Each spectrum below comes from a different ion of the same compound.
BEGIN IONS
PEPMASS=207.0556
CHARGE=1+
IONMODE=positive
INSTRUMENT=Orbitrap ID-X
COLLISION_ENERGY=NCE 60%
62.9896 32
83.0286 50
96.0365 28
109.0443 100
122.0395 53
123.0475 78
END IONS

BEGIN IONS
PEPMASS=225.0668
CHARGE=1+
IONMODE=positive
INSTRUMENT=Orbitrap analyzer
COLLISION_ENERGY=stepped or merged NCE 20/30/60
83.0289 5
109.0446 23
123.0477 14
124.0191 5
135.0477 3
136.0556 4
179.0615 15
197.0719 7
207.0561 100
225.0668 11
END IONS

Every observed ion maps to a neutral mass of 224.0589 from 207.0556 as [M+H-H2O]+, 224.0595 from 225.0668 as [M+H]+.
Q: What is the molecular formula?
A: C10H9FN2O3
Q: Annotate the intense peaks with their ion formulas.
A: from the [M+H-H2O]+ precursor, 123.0475 C7H6FN+; 122.0395 C7H5FN+; 109.0443 C7H6F+; 96.0365 C6H5F+
Q: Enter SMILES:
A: O=C(O)c1cc(N2CCNC2=O)ccc1F
Q: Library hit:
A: 2-fluoro-5-(2-oxoimidazolidin-1-yl)benzoic acid
